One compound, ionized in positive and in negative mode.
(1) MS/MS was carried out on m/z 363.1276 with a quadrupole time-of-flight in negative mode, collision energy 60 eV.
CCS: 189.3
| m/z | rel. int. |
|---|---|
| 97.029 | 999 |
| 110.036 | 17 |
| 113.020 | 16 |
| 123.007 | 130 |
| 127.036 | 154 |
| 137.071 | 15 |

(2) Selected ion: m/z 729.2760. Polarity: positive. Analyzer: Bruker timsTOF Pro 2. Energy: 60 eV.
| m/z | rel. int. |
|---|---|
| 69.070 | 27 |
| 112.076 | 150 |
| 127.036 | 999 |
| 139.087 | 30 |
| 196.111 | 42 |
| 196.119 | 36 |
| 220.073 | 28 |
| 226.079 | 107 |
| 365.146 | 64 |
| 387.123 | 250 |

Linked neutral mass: 364.1349 from 363.1276 as [M-H]-, 364.1344 from 729.2760 as [2M+H]+
Formula	C17H18F2N4O3
Fragments	from the [2M+H]+ precursor, 226.079 C10H10F2N3O+, 139.087 C7H11N2O+, 127.036 C7H5F2+, 112.076 C6H10NO+
Smiles	CCC1(c2nc(CC(=O)NCc3ccc(F)c(F)c3)no2)CCNC1=O
Name	N-[(3,4-difluorophenyl)methyl]-2-[5-(3-ethyl-2-oxopyrrolidin-3-yl)-1,2,4-oxadiazol-3-yl]acetamide
